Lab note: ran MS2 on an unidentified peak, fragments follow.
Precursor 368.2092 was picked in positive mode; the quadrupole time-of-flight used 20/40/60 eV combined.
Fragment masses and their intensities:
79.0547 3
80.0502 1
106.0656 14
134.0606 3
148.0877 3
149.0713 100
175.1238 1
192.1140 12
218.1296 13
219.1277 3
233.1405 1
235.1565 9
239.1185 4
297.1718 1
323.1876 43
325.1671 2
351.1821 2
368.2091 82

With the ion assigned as [M+H]+, the free molecule has mass 368.2092 - 1.0073 = 367.2019.
The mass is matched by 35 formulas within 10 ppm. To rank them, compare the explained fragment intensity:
C17H26FN5O3 -0.1 ppm, 98%
C20H25N5O2 +3.0 ppm, 98%
C18H30N3O3P -1.5 ppm, 95%
C15H26ClN9 +5.3 ppm, 79%
Candidate C20H25N5O2 preferred (+3.0 ppm, RDBE 11); candidates such as C17H26FN5O3 achieve the same coverage only with more heteroatom kinds.
So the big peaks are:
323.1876 C19H23N4O+, loss of formamide (or NH3 + CO) (CH3NO)
235.1565 C12H19N4O+, loss of C8H7NO
218.1296 C12H16N3O+, loss of C8H10N2O
192.1140 C10H14N3O+, loss of C10H12N2O
149.0713 C8H9N2O+, loss of C12H17N3O
148.0877 C8H10N3+, loss of C12H16N2O2
106.0656 C7H8N+, loss of C13H18N4O2
79.0547 C6H7+, loss of C14H19N5O2
Substructure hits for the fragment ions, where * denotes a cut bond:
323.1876 *C(c1ccccc1)N1CCN(C(=O)c2cc(C3CC3)n(C)n2)CC1
235.1565 *N1CCN(C(=O)c2cc(C3CC3)n(C)n2)CC1
218.1296 *N1CCN(C(C(N)=O)c2ccccc2)CC1
149.0713 *C(=O)c1cc(C2CC2)n(C)n1
ID: Cn1nc(C(=O)N2CCN(C(C(N)=O)c3ccccc3)CC2)cc1C1CC1  FORMULA: C20H25N5O2
